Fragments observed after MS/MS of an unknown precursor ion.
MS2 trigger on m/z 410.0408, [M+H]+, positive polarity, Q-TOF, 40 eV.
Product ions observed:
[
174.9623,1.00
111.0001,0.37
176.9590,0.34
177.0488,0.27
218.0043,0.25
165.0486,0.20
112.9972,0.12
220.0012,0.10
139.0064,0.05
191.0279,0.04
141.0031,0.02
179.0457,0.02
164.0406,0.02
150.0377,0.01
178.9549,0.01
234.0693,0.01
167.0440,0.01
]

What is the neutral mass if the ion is [M+H]+? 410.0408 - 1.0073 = 409.0335 Da.
Mass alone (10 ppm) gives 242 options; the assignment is C17H16ClN3O3S2, error +3.3 ppm, RDBE 11.
Top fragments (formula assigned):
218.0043 C8H9ClNO2S+, loss of C9H8N2OS
191.0279 C9H7N2OS+, loss of C8H10ClNO2S
177.0488 C9H9N2S+, loss of C8H8ClNO3S
165.0486 C8H9N2S+, loss of C9H8ClNO3S
111.0001 C6H4Cl+, loss of C11H13N3O3S2
Pieces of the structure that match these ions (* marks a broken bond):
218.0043 *CN(C)S(=O)(=O)c1ccc(Cl)cc1
191.0279 *C(=O)Nc1nc2c(C)cccc2s1
165.0486 *Nc1nc2c(C)cccc2s1
111.0001 *c1ccc(Cl)cc1
Everything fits N-(4-methyl-1,3-benzothiazol-2-yl)-2-(N-methyl-4-chlorobenzenesulfonamido)acetamide, C17H16ClN3O3S2, SMILES Cc1cccc2sc(NC(=O)CN(C)S(=O)(=O)c3ccc(Cl)cc3)nc12.
